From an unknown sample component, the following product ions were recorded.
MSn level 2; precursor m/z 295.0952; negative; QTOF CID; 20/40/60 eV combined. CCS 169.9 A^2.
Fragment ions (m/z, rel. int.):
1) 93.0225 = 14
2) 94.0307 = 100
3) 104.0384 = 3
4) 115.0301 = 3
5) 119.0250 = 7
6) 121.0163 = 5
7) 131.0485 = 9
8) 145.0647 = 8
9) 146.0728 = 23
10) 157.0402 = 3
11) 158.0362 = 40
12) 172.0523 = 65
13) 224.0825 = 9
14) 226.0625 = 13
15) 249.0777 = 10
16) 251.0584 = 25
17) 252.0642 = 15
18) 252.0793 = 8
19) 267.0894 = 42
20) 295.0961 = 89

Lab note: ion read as [M-H]-, so M = 295.0952 + 1.0073 = 296.1025 Da.
Only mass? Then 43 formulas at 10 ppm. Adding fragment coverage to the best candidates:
C14H12N6O2 +1.0 ppm, 96%
C11H21FN2O2S2 -1.3 ppm, 80%
C11H13FN6O3 -2.8 ppm, 92%
C11H16ClF3N4 +3.1 ppm, 77%
C9H13ClN10 +3.9 ppm, 92%
Most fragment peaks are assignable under C14H12N6O2, so it is kept (+1.0 ppm, RDBE 12).
With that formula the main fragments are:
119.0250 C6H3N2O-, loss of C8H8N4O
94.0307 C5H4NO-, loss of C9H7N5O
Fragmentation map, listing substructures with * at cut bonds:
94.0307 *c1ccc(=O)[nH]c1
The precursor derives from 6-hydroxy-N-[3-(5-methyl-1H-1,2,3,4-tetrazol-1-yl)phenyl]pyridine-3-carboxamide (C14H12N6O2), SMILES Cc1nnnn1-c1cccc(NC(=O)c2ccc(=O)[nH]c2)c1.
